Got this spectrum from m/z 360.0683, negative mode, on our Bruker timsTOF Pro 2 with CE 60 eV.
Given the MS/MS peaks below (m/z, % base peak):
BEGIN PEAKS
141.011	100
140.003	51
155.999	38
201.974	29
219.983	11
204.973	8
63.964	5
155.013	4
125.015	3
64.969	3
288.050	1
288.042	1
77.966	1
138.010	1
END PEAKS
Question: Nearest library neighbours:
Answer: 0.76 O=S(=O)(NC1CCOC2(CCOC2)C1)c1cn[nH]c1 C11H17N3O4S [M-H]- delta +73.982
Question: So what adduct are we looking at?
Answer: [M-H]-
Question: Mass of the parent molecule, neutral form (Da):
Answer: 361.0751
Question: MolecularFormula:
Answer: C15H20ClNO5S
Question: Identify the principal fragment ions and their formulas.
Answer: 219.983 C7H7ClNO3S-, 201.974 C7H5ClNO2S-, 141.011 C7H6ClO-
Question: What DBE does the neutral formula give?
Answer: 6
Question: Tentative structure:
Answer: CCOc1cc(C)c(Cl)cc1S(=O)(=O)N1CCC(C(=O)O)CC1
